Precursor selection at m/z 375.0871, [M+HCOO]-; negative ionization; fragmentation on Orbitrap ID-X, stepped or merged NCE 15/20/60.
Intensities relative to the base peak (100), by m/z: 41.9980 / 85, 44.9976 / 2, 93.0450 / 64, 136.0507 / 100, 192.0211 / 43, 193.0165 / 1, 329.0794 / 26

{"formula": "C16H15ClN4O2", "precursor_ion": "C17H16ClN4O4-", "rdbe": "11", "smiles": "O=C(Nc1cccnc1)NC1CC(=O)N(c2ccc(Cl)cc2)C1"}
